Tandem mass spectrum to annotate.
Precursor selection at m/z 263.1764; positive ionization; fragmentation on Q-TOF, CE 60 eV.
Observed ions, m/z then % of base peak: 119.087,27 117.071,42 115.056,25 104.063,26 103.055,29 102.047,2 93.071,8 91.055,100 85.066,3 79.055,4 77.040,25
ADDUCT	[M+H]+
NEUTRAL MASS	262.1681
PRECURSOR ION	C15H23N2O2+
FRAGMENTS	117.071 C9H9+, 103.055 C8H7+, 91.055 C7H7+
DIAGNOSTIC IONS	91.055 = benzyl/tropylium, 77.040 = phenyl
FORMULA	C15H22N2O2
RDBE	6
GROUPS	urea; benzene ring
SMILES	CCc1ccccc1CNC(=O)NC1CCOCC1
NAME	3-[(2-ethylphenyl)methyl]-1-(oxan-4-yl)urea
